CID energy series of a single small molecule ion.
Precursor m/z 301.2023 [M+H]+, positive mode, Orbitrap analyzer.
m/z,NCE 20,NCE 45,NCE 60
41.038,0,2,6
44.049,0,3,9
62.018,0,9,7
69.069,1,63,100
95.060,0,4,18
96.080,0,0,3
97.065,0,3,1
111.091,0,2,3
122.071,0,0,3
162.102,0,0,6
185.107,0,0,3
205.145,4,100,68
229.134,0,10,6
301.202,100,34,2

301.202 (C17H25N4O+) is most intense at low collision energy but is overtaken by 69.069 (C5H9+) at high collision energy.
fragments	205.145 C11H17N4+, 95.060 C5H7N2+, 69.069 C5H9+
formula	C17H24N4O
smiles	Cc1cc(N2CC3CN(C(=O)C4CCCC4)CC3C2)ncn1
